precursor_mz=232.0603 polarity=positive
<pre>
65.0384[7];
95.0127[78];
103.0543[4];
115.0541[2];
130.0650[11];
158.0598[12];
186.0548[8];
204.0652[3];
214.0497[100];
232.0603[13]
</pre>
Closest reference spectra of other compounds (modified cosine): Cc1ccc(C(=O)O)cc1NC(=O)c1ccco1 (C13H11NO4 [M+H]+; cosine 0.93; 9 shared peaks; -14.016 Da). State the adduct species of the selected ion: [M+H]+. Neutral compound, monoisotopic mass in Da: 231.0532. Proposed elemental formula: C12H9NO4. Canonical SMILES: O=C(O)c1cccc(NC(=O)c2ccco2)c1. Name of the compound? 3-(furan-2-amido)benzoic acid. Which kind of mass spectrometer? Orbitrap ID-X. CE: merged NCE 20/30/60.
